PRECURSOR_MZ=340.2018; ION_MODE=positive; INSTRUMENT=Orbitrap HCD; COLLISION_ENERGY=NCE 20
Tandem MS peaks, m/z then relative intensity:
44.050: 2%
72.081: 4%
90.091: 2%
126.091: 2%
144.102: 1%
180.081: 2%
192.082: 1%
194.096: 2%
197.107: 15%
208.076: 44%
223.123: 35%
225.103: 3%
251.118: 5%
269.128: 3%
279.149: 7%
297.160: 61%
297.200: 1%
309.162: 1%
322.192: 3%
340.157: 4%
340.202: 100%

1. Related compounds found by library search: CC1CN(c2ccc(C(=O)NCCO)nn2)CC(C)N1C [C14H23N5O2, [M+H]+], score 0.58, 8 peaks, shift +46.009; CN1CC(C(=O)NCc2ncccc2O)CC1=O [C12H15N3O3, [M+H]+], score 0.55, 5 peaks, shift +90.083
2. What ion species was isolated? [M+H]+
3. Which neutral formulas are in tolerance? C20H25N3O2 (-0.5 ppm), C10H23F2N9O2 (+0.7 ppm), C15H26ClN7 (+2.1 ppm); 13 CHNOPSFCl formulas within 5 ppm
4. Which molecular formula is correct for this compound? C20H25N3O2
5. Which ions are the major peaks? 297.160 C18H21N2O2+; 279.149 C18H19N2O+; 269.128 C16H17N2O2+; 251.118 C16H15N2O+; 223.123 C15H15N2+; 208.076 C14H10NO+; 197.107 C13H13N2+; 72.081 C4H10N+
6. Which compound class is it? Lysergic acids and derivatives
7. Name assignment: methylergonovine
8. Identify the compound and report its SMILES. CCC(CO)NC(=O)C1C=C2c3cccc4[nH]cc(c34)CC2N(C)C1
